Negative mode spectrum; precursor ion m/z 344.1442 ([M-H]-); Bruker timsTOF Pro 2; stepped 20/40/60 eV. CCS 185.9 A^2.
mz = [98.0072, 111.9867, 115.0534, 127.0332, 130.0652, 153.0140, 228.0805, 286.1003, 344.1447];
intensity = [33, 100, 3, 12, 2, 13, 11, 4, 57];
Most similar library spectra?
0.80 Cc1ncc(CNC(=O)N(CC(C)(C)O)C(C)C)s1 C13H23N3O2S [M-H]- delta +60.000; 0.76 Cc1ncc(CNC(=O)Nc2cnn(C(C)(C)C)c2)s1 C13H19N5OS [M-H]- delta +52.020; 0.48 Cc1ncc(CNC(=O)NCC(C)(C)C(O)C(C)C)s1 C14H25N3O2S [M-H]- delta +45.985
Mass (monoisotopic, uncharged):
345.1511
Formula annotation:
C18H23N3O2S
Can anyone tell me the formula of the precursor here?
C18H22N3O2S-
Peak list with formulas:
286.1003 C15H16N3OS-; 228.0805 C9H14N3O2S-; 153.0140 C6H5N2OS-; 127.0332 C5H7N2S-; 98.0072 C4H4NS-
Q: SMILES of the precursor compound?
C1Cc2ccccc2C1N(CCCO)C(=O)NCc1cnc(C)s1
